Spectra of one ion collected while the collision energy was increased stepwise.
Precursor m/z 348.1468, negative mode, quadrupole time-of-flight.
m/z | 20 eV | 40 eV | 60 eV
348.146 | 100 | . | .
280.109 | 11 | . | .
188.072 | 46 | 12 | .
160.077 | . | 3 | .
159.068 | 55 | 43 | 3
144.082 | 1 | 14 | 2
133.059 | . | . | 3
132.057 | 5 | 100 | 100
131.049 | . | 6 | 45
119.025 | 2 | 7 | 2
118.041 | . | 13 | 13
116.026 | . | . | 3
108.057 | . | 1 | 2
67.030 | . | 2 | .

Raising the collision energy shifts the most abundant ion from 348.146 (C19H18N5O2-) to 132.057 (C7H6N3-).
Question: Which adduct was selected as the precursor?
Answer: [M-H]-
Question: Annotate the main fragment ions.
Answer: 280.109 C16H14N3O2-, 188.072 C11H10NO2-, 159.068 C8H7N4-, 144.082 C10H10N-, 132.057 C7H6N3-, 131.049 C9H7O-, 118.041 C6H4N3-
Question: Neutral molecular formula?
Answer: C19H19N5O2
Question: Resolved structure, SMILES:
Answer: Cc1cc(C)cc(C(=O)NCC(=O)Nc2cccnc2-n2cccn2)c1
